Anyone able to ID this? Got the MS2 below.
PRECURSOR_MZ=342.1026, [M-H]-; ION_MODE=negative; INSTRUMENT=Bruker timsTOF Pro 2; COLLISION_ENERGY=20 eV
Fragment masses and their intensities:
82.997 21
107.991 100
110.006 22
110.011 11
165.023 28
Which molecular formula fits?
C16H17N5O2S
Functional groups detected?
amide, methoxy, benzene ring, thiophene
Structural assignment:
COc1ccccc1CCNC(=O)Cn1nnc(-c2cccs2)n1
